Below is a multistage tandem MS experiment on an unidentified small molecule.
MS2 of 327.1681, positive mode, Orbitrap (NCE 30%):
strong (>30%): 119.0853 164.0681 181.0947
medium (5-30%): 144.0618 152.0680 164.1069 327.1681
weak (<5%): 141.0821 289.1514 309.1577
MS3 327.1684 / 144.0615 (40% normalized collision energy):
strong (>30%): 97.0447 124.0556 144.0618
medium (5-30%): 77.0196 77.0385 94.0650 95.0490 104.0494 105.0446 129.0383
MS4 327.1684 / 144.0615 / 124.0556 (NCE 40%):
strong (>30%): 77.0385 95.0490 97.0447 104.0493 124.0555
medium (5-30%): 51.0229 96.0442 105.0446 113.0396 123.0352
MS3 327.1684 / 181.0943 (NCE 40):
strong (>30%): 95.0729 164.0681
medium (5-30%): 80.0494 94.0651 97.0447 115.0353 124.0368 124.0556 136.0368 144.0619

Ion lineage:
C17H22F3N2O+, minus C10H14FNO gives C7H8F2N+, minus FH gives C7H7FN+
C17H22F3N2O+, minus C10H10O gives C7H12F3N2+
By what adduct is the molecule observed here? [M+H]+
Write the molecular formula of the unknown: C17H21F3N2O
Tentative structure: CCc1cccc(CC(=O)NCC23CNCC2(C(F)(F)F)C3)c1
